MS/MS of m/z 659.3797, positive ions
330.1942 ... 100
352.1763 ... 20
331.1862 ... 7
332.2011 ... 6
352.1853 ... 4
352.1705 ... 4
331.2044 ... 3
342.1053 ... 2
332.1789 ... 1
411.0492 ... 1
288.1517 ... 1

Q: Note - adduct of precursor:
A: [2M+H]+
Q: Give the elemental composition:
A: C17H23N5O2
Q: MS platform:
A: Bruker timsTOF Pro 2
Q: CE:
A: 20 eV
Q: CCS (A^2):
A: 253.2
